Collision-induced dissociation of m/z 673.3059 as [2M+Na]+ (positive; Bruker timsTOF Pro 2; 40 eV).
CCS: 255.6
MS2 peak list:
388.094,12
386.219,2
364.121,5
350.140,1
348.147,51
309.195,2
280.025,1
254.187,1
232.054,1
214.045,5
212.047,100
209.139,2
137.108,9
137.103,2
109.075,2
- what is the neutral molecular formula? C14H23N5O2S
- Give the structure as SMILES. CCC(NS(=O)(=O)c1cn(C(C)C)cn1)c1cnn(CC)c1
- Chemical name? N-[1-(1-ethyl-1H-pyrazol-4-yl)propyl]-1-(propan-2-yl)-1H-imidazole-4-sulfonamide
